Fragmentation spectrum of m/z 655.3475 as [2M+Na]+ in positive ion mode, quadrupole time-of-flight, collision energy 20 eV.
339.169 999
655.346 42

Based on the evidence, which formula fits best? C18H24N2O3. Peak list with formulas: 339.169 C18H24N2NaO3+.
